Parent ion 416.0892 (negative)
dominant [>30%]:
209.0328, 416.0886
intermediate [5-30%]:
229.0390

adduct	[M-H]-
formula	C18H11F4N7O
fragments	229.0390 C10H5F4N2-; 209.0328 C10H4F3N2-
smiles	O=C(Nc1ccc(-n2nccn2)nc1)c1cnn(-c2ccccc2F)c1C(F)(F)F
instrument	Bruker timsTOF Pro 2
collision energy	20 eV
ccs	195.4
